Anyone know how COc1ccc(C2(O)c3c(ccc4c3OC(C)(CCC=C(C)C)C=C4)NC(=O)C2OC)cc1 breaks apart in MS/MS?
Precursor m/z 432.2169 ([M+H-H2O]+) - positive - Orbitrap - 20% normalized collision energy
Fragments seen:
# High (over 30%)
432.217
# Mid (5 to 30%)
81.069, 109.101, 306.112, 310.107, 338.138, 344.128, 400.191
# Low (up to 5%)
135.044, 135.116, 278.081, 292.097, 296.091, 298.107, 332.128, 350.138, 352.154, 358.144, 362.138, 364.154
